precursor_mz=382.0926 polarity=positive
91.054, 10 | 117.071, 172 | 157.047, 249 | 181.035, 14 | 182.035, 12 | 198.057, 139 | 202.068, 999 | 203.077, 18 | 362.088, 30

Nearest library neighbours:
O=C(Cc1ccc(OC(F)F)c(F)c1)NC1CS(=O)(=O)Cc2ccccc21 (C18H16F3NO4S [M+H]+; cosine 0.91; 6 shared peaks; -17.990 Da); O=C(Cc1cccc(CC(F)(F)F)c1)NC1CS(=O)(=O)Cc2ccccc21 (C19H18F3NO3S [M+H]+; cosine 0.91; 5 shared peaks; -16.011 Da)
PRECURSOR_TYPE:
[M+H]+
Formula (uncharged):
C18H17F2NO4S
Molecular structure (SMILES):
O=C(Cc1ccc(OC(F)F)cc1)NC1CS(=O)(=O)Cc2ccccc21
Name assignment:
2-[4-(difluoromethoxy)phenyl]-N-(2,2-dioxo-3,4-dihydro-1H-2lambda6-benzothiopyran-4-yl)acetamide
MS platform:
Bruker timsTOF Pro 2
Collision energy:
20 eV
Collision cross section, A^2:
186.5
